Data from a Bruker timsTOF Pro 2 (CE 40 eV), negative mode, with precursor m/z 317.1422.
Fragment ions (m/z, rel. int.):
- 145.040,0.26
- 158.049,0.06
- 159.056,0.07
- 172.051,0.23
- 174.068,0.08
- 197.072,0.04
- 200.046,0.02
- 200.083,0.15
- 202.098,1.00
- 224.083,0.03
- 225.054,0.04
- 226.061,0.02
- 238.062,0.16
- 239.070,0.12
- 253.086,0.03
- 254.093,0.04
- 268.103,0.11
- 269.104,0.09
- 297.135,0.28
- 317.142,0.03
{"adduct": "[M-H]-", "neutral_mass": "318.1492", "precursor_ion": "C16H18FN4O2-", "fragments": "297.135 C16H17N4O2-; 202.098 C11H12N3O-; 145.040 C8H5N2O-", "neutral_losses": "FH (hydrogen fluoride) to 297.135", "formula": "C16H19FN4O2", "rdbe": "9", "groups": "amide; secondary amine; benzene ring; pyrrolidine; pyrimidine", "smiles": "[nH]1c(CN(CC)C(=O)C2(F)CCNC2)nc2ccccc2c1=O", "name": "N-ethyl-3-fluoro-N-[(4-oxo-3,4-dihydroquinazolin-2-yl)methyl]pyrrolidine-3-carboxamide"}
